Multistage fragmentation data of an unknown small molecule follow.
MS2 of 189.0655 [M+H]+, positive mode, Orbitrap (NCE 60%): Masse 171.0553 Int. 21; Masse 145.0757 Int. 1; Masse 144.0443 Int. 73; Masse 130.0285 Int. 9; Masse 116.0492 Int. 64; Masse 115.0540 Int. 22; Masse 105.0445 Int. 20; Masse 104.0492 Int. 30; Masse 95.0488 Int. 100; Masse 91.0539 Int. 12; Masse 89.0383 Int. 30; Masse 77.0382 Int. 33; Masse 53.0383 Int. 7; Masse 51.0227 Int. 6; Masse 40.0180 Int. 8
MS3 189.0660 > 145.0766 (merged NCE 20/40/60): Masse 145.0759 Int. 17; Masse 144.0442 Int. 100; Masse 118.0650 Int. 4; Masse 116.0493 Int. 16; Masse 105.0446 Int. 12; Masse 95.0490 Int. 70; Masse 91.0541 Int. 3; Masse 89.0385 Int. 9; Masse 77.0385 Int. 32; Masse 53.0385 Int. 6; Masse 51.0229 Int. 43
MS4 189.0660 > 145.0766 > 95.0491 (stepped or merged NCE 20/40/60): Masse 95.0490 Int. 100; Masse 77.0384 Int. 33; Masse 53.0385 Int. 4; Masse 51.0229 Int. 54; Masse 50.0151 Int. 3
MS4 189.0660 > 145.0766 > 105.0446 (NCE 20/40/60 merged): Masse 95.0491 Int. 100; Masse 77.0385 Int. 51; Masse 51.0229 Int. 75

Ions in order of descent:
C10H9N2O2+ -(CO2)-> C9H9N2+ -(C3H4)-> C6H5N2+
{"formula": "C10H8N2O2", "smiles": "O=C(O)c1cn[nH]c1-c1ccccc1"}
